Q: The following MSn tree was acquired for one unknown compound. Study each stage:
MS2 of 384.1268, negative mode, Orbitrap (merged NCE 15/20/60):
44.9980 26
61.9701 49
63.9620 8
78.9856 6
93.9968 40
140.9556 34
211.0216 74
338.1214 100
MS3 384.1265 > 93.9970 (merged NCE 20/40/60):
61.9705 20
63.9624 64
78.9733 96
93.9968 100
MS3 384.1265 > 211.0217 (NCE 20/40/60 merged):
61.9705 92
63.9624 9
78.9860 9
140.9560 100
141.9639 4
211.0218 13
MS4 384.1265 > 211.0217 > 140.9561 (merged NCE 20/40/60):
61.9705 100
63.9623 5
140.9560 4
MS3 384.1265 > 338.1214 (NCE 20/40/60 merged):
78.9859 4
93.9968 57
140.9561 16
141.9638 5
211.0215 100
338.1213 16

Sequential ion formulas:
C13H26N3O6S2- -(C8H15NO3)-> C5H11N2O3S2- -(C4H8N)-> CH3NO3S2-
C13H26N3O6S2- -(CH2O2)-> C12H24N3O4S2-
Adduct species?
[M+HCOO]-
MolecularFormula:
C12H25N3O4S2
Output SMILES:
CCC(C)(C)CNC(=O)N1CCS(=O)(=NS(C)(=O)=O)CC1
